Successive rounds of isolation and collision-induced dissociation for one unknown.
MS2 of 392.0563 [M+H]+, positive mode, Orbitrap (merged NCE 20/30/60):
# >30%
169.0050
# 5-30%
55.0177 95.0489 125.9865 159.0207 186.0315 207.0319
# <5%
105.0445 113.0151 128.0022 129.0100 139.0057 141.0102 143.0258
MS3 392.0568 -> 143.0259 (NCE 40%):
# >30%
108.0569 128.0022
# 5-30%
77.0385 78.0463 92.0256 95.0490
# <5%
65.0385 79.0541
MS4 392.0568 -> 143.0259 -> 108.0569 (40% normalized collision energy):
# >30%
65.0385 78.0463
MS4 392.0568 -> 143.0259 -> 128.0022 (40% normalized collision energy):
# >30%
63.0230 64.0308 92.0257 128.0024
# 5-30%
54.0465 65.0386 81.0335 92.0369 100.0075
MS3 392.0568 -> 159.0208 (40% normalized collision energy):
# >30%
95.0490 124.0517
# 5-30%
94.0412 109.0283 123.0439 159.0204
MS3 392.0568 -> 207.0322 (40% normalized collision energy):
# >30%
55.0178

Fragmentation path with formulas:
C18H16Cl2N3O3+ -(C11H8ClN3O2)-> C7H8ClO+ -(Cl)-> C7H8O+
C18H16Cl2N3O3+ -(C11H8ClN3O2)-> C7H8ClO+ -(CH3)-> C6H5ClO+
C18H16Cl2N3O3+ -(C8H8ClNO2)-> C10H8ClN2O+
So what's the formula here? C18H15Cl2N3O3. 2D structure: COc1cc(C(=O)NCCc2nc(-c3cccc(Cl)c3)no2)ccc1Cl.
